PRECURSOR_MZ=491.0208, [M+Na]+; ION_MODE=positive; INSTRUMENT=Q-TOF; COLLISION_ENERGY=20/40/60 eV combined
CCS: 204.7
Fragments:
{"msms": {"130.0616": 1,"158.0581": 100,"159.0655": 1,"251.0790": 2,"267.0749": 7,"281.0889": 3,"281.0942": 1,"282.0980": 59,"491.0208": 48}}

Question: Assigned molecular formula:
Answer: C20H18Cl2N2O5S
Question: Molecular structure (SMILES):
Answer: COc1ccccc1N(CC(=O)NCc1ccco1)S(=O)(=O)c1cc(Cl)ccc1Cl
